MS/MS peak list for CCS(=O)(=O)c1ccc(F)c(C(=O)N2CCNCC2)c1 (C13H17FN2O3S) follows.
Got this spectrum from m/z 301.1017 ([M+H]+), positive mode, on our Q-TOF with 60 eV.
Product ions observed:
mz,intensity,formula
122.0174,100,C7H6S+
94.0227,56,C6H3F+
186.9874,11,C7H4FO3S+
165.0593,4,
